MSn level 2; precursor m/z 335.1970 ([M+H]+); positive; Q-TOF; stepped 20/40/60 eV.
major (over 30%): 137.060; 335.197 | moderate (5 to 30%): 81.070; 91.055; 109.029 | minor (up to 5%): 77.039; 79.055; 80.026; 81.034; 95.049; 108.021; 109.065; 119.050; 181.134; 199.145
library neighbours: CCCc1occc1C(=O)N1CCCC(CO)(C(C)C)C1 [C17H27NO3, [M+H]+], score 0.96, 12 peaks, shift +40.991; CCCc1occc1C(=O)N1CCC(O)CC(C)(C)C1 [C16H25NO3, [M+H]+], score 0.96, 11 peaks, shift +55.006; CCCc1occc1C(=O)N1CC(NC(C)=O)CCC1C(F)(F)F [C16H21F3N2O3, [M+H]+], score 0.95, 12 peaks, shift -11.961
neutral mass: 334.1893
candidate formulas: C18H26N2O4 (+1.4 ppm), C12H27N6O3P (+4.5 ppm), C18H29ClF2O (+6.7 ppm); 27 CHNOPSFCl formulas within 10 ppm
formula: C18H26N2O4
fragments: 137.060 C8H9O2+; 109.029 C6H5O2+; 91.055 C7H7+; 81.070 C6H9+; 79.055 C6H7+
smiles: CCCc1occc1C(=O)N1CCC(C2OCCC2C(N)=O)CC1
name: (2R,3S)-2-[1-(2-propylfuran-3-carbonyl)piperidin-4-yl]oxolane-3-carboxamide
